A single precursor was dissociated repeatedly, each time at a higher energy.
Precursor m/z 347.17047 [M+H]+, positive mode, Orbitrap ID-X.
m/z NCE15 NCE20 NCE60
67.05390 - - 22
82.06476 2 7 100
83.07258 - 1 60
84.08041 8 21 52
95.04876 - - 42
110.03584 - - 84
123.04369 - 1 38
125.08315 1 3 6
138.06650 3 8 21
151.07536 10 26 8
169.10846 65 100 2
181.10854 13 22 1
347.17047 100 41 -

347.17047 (C17H23N4O4+) rules the low-energy spectrum, and 82.06476 (C5H8N+) rules the high-energy one.
1. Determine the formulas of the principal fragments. 181.10854 C8H13N4O+, 169.10846 C7H13N4O+, 151.07536 C9H11O2+, 138.06650 C6H8N3O+, 123.04369 C7H7O2+, 95.04876 C6H7O+, 84.08041 C5H10N+, 83.07258 C5H9N+
2. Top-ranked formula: C17H22N4O4
3. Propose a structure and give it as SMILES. c1cc(OCC)ccc1OCC(=O)N1CCC(n2cn[nH]c2=O)CC1
